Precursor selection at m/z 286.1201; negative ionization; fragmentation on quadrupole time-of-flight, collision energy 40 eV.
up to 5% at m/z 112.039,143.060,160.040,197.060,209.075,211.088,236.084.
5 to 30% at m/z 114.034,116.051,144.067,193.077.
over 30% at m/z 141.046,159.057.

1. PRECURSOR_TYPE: [M-H]-
2. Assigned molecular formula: C15H17N3O3
3. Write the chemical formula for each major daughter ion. 193.077 C13H9N2-, 159.057 C9H7N2O-, 141.046 C9H5N2-, 116.051 C8H6N-, 114.034 C8H4N-
4. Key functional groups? amide; methoxy; benzene ring; indole; pyrrolidine
5. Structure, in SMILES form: C1C(OC)CC(C(N)=O)N1C(=O)c1cccc2cc[nH]c12
